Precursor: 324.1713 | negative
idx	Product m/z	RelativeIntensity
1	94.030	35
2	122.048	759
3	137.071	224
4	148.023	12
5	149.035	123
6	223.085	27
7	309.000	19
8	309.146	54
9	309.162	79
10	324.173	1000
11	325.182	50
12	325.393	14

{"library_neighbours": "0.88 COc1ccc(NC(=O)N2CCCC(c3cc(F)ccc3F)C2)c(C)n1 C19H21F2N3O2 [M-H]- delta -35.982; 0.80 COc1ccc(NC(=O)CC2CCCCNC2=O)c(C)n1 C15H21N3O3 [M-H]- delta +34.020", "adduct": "[M-H]-", "formula": "C19H23N3O2", "precursor_ion": "C19H22N3O2-", "fragments": "309.162 C19H21N2O2-; 309.146 C18H19N3O2-; 149.035 C7H5N2O2-; 137.071 C7H9N2O-; 122.048 C6H6N2O-; 94.030 C5H4NO-", "neutral_losses": "CH3 (a methyl radical) to 309.146", "smiles": "COc1ccc(NC(=O)N2CC(c3ccccc3)CC2C)c(C)n1", "instrument": "Bruker timsTOF Pro 2", "collision_energy": "20/40/60 eV combined", "ccs": "189.3"}
